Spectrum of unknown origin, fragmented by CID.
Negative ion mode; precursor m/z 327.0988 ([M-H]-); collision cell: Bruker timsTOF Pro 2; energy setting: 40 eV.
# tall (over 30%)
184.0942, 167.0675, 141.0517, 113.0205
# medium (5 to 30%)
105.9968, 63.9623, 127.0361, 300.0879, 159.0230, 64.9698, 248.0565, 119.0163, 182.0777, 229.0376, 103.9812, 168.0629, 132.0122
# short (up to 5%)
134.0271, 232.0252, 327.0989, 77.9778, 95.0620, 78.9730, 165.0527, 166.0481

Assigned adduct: [M-H]-. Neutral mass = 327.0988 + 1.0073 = 328.1061 Da.
Candidate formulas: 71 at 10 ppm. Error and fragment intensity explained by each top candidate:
C15H18F2N2O2S +1.1 ppm, 100%
C12H19F3N2O3S -2.4 ppm, 99%
C9H20N4O7S +2.5 ppm, 100%
C11H25N2O3PS2 +5.0 ppm, 99%
Product-ion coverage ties C15H18F2N2O2S with C9H20N4O7S; formula assigned as C15H18F2N2O2S (+1.1 ppm, RDBE 7).
The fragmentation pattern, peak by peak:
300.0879 C14H16F2NO2S-, loss of hydrogen cyanide (CHN)
184.0942 C10H12F2N-, loss of C5H5NO2S
167.0675 C10H9F2-, loss of C5H8N2O2S
159.0230 C5H7N2O2S-, loss of C10H10F2
141.0517 C8H7F2-, loss of C7H10N2O2S
127.0361 C7H5F2-, loss of C8H12N2O2S
113.0205 C6H3F2-, loss of C9H14N2O2S
105.9968 C2H4NO2S-, loss of C13H13F2N
63.9623 O2S-, loss of C15H17F2N2
The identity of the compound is CC(CCc1ccc(F)c(F)c1)NS(=O)(=O)CC1(C#N)CC1, formula C15H18F2N2O2S.
